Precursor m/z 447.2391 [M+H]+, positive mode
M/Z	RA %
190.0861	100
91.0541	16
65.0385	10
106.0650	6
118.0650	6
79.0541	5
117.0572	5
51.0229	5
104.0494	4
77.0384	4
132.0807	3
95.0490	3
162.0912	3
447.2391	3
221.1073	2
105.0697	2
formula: C26H30N4O3
fragments: 190.0861 C11H12NO2+; 118.0650 C8H8N+; 117.0572 C8H7N+; 106.0650 C7H8N+; 104.0494 C7H6N+; 79.0541 C6H7+; 65.0385 C5H5+; 51.0229 C4H3+
smiles: Cc1nc2ccccc2c(=O)n1CC1CCN(C(=O)c2ccc(N3CCOCC3)cc2)CC1
instrument: Orbitrap ID-X, MSn scans merged into one pseudo-MS2
collision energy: merged NCE 15/20/30/40/60
